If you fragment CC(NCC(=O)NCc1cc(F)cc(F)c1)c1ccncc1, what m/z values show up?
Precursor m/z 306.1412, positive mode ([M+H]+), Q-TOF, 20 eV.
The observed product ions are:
s [above 30% of base peak]: m/z 122.085 / 306.141
m [5-30%]: m/z 106.066 / 121.077 / 227.100
w [below 5%]: m/z 80.050 / 94.066 / 135.092 / 144.062 / 201.084
